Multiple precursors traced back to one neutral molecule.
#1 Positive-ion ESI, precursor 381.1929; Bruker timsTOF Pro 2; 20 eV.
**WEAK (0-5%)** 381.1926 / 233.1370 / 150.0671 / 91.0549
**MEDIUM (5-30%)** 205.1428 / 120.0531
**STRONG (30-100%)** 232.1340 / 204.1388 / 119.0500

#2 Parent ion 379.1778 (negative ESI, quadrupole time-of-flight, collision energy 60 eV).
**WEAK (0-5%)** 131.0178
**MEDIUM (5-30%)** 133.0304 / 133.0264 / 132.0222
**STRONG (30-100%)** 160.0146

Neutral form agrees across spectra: 380.1856 from 381.1929 as [M+H]+; 380.1851 from 379.1778 as [M-H]-.
Q: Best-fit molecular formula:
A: C21H24N4O3
Q: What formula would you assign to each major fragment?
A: from the [M-H]- precursor, 160.0146 C7H2N3O2-, 133.0264 C6H3N3O-, 132.0222 C6H2N3O-
Q: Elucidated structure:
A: CC(C)CC(NC(=O)c1ccccc1C)C(=O)Nc1cnc2onc(C)c2c1
